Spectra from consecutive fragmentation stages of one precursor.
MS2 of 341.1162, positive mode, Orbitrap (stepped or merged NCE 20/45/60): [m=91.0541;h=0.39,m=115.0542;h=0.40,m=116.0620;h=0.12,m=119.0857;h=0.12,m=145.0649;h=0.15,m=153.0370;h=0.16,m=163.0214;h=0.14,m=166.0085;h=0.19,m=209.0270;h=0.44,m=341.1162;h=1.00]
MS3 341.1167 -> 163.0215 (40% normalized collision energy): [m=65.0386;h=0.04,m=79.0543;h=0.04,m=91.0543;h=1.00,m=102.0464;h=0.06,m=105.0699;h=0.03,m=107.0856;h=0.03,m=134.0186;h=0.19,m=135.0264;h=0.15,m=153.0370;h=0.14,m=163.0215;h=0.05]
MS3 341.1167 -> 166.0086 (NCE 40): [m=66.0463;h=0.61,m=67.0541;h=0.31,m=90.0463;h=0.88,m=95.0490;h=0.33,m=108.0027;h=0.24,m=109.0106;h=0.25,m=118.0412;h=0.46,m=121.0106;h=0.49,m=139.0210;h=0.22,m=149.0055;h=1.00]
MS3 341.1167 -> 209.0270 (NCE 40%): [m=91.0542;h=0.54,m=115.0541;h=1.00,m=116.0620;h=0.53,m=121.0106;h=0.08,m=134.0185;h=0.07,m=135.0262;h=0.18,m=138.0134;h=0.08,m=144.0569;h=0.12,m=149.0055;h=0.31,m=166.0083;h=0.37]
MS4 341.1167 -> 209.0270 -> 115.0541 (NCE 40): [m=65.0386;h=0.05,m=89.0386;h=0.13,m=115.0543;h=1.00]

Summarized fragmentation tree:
C15H21N2O5S+ -(C6H14N2O4)-> C9H7OS+
C15H21N2O5S+ -(C7H15N2O3)-> C8H6O2S+
C15H21N2O5S+ -(C5H12N2O2)-> C10H9O3S+ -(CH2O3S)-> C9H7+
Which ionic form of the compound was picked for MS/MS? [M+H]+
Elemental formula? C15H20N2O5S
What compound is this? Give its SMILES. CC(C)c1ccc(C(=O)O)cc1S(=O)(=O)N1CCNC(=O)CC1
